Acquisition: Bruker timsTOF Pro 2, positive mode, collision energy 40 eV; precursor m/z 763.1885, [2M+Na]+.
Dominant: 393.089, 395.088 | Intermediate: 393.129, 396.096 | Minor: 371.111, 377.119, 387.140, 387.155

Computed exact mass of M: 370.1008. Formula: C16H17ClF2N4O2. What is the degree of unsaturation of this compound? 9.
